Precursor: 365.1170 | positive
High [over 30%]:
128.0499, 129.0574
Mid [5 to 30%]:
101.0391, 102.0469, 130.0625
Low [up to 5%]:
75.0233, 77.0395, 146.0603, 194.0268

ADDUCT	[M+H]+
FORMULA	C17H20N2O5S
PRECURSOR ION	C17H21N2O5S+
FRAGMENTS	129.0574 C9H7N+; 128.0499 C9H6N+; 102.0469 C8H6+; 101.0391 C8H5+; 77.0395 C6H5+; 75.0233 C6H3+
DIAGNOSTIC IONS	77.0395 = phenyl
SMILES	O=C(O)C(CNS(=O)(=O)c1ccc2ncccc2c1)CC1CCOC1
INSTRUMENT	Bruker timsTOF Pro 2
COLLISION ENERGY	60 eV
CCS	180.8
